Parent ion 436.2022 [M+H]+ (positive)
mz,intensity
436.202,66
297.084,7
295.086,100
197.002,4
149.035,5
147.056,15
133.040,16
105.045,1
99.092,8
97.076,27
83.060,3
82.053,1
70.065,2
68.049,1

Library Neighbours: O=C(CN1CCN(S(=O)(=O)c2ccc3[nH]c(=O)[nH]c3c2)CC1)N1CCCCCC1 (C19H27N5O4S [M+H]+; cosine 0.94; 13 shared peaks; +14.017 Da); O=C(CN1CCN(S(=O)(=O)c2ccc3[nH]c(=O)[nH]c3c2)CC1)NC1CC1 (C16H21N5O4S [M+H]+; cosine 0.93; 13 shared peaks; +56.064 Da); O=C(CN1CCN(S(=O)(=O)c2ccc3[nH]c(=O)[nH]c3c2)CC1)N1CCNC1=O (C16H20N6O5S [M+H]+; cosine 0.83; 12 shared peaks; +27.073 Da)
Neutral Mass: 435.1940
Formula: C20H29N5O4S
Fragments: 133.040 C7H5N2O+, 99.092 C5H11N2+, 97.076 C5H9N2+
Groups: amide; tertiary amine; sulfonamide; benzene ring; piperidine; piperazine; imidazole
Smiles: C1CN(S(=O)(=O)c2ccc3[nH]c(=O)[nH]c3c2)CCN1CC(=O)N1CC(C)CC(C)C1
Instrument: Bruker timsTOF Pro 2
Collision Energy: 20/40/60 eV combined
Ccs: 216.9
